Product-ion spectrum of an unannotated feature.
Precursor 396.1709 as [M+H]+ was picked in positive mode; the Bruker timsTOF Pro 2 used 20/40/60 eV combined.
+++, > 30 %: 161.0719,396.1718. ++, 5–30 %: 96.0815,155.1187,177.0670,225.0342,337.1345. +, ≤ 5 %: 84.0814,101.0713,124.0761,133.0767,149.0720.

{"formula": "C17H25N5O4S", "name": "2-[4-(1,3-dimethyl-2-oxo-2,3-dihydro-1H-1,3-benzodiazole-5-sulfonamido)piperidin-1-yl]-N-methylacetamide", "smiles": "CNC(=O)CN1CCC(NS(=O)(=O)c2ccc3c(c2)n(C)c(=O)n3C)CC1"}
